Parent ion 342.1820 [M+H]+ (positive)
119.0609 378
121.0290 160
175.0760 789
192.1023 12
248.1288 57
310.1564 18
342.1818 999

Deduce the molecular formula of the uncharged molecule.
C19H23N3O3
MS2 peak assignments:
175.0760 C11H11O2+, 121.0290 C7H5O2+, 119.0609 C7H7N2+
Enter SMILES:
COC1CC(c2ncc[nH]2)N(C(=O)c2ccc(OC3CCC3)cc2)C1
Which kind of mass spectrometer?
Bruker timsTOF Pro 2
Collision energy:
20 eV
CCS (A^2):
189.7
